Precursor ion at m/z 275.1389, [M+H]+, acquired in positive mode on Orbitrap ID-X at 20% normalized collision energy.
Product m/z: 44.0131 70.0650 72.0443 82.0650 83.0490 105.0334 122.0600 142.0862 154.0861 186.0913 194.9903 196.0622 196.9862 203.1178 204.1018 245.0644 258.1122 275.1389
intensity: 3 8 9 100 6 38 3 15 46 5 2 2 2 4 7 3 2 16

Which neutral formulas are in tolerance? C15H18N2O3 (-0.4 ppm), C11H22F3O2P (+2.5 ppm), C8H18N8OS (-2.9 ppm), C10H21F3N2OS (-3.8 ppm), C12H19FN2O4 (-4.6 ppm); 11 CHNOPSFCl formulas within 5 ppm. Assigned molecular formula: C15H18N2O3. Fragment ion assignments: 154.0861 C8H12NO2+, 142.0862 C7H12NO2+, 105.0334 C7H5O+, 82.0650 C5H8N+, 72.0443 C3H6NO+. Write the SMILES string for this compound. CC1OC2(CCN(C(=O)c3ccccc3)CC2)NC1=O.
